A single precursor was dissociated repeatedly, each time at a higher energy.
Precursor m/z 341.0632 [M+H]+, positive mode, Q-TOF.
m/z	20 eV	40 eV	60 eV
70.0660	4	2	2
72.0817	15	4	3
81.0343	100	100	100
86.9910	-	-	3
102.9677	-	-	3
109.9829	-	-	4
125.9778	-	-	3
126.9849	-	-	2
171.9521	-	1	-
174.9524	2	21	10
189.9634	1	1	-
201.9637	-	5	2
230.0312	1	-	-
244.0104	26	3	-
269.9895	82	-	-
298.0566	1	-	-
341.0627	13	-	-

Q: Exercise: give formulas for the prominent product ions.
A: 269.9895 C10H8NO4S2+, 244.0104 C9H10NO3S2+, 174.9524 C5H3O3S2+, 81.0343 C5H5O+, 72.0817 C4H10N+
Q: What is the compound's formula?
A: C14H16N2O4S2
Q: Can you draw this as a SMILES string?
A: O=C(NCc1ccoc1)c1sccc1S(=O)(=O)N1CCCC1
